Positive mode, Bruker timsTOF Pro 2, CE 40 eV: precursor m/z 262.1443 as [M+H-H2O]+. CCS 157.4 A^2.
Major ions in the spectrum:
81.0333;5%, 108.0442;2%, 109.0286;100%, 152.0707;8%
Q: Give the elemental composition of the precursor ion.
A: C15H20NO3+
Q: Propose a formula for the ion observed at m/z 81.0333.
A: C5H5O+
Q: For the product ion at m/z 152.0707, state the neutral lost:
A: C7H10O
Q: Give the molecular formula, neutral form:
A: C15H21NO4
Q: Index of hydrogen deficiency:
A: 6
Q: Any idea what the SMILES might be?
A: Cc1cc(C(=O)N2CCOCC2C2CCCC2O)co1
Q: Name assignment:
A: 2-[4-(5-methylfuran-3-carbonyl)morpholin-3-yl]cyclopentan-1-ol
